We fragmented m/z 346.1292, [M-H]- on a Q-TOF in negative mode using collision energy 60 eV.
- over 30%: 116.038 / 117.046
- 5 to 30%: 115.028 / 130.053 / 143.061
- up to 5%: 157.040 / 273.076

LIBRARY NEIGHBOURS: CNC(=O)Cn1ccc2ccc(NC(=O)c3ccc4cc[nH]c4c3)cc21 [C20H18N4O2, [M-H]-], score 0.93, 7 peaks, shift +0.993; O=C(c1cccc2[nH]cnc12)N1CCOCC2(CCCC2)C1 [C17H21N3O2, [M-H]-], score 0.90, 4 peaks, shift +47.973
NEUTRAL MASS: 347.1382
FORMULA: C19H17N5O2
SMILES: CNC(=O)Cn1ccc2ccc(NC(=O)c3ccc4[nH]cnc4c3)cc21
